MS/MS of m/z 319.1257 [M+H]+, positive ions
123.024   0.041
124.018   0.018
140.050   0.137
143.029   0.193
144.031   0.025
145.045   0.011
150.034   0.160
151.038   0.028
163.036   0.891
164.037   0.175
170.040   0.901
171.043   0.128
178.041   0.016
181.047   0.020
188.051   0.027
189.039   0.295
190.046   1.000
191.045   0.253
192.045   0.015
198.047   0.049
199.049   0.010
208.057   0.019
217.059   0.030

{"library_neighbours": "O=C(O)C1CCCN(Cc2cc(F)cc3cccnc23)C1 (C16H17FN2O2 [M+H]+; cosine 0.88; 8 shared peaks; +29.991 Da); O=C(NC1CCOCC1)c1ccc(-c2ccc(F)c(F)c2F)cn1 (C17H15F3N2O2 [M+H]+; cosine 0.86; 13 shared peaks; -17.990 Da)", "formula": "C17H16F2N2O2", "fragments": "190.046 C11H6F2N+, 189.039 C11H5F2N+, 170.040 C11H5FN+", "smiles": "O=C(NC1CCOCC1)c1ccc(-c2cc(F)ccc2F)cn1", "instrument": "Bruker timsTOF Pro 2", "collision_energy": "60 eV", "ccs": "179.5"}
